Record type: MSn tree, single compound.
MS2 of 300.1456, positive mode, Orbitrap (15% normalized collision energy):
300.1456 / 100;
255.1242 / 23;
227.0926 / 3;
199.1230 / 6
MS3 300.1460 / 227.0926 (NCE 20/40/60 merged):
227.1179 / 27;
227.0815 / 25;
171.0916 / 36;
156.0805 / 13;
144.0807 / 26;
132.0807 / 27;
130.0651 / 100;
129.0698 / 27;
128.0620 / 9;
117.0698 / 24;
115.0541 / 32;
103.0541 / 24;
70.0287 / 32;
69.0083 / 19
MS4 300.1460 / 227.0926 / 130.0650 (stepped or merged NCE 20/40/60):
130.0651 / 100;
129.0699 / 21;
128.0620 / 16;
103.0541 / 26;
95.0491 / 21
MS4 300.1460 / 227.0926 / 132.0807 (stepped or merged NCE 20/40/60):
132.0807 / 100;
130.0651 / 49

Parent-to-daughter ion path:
C15H18N5O2+, minus C3H7NO gives C12H11N4O+, minus C3H3N3O gives C9H8N+
C15H18N5O2+, minus C3H7NO gives C12H11N4O+, minus C3HN3O gives C9H10N+
{"adduct": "[M+H]+", "formula": "C15H17N5O2", "smiles": "CCn1nncc1C(=O)N1Cc2ccccc2CC1C(N)=O"}
